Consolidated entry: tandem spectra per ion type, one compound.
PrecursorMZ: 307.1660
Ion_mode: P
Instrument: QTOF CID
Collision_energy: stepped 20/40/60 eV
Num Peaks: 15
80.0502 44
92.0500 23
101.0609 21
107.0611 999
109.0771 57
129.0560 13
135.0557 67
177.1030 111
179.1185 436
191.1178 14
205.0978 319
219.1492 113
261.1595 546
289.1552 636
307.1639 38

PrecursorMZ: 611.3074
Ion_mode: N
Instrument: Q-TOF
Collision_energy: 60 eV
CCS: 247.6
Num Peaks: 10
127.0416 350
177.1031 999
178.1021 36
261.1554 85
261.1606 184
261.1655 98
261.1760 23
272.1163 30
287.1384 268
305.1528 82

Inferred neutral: 306.1587 from 307.1660 as [M+H]+, 306.1573 from 611.3074 as [2M-H]-
formula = C16H22N2O4
fragments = from the [M+H]+ precursor, 289.1552 C16H21N2O3+, 261.1595 C15H21N2O2+, 205.0978 C11H13N2O2+, 179.1185 C10H15N2O+, 107.0611 C6H7N2+
smiles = N(C(=O)C(C)C)c1ccc(NC(=O)CC(C)(C)C(=O)O)cc1
